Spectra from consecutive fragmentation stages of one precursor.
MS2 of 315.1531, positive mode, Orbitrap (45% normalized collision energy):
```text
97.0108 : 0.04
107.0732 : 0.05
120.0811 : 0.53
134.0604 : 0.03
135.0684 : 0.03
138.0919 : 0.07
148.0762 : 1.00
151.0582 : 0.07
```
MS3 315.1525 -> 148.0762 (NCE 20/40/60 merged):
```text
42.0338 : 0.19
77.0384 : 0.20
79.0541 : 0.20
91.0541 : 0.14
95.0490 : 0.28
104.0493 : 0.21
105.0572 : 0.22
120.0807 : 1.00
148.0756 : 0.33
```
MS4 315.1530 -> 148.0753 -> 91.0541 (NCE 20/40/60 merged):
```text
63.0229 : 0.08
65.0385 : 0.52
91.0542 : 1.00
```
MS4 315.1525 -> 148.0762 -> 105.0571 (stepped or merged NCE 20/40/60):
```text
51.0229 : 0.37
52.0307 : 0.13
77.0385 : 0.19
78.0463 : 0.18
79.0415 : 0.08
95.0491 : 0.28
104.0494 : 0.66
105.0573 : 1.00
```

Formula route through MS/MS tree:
C18H23N2OS+ -(C9H13NS)-> C9H10NO+ -(C2H3NO)-> C7H7+
C18H23N2OS+ -(C9H13NS)-> C9H10NO+ -(C2H3O)-> C7H7N+
- Precursor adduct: [M+H]+
- What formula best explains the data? C18H22N2OS
- Structure, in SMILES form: CN(C)c1cccc(C(=O)N2CCC(c3ccsc3)CC2)c1
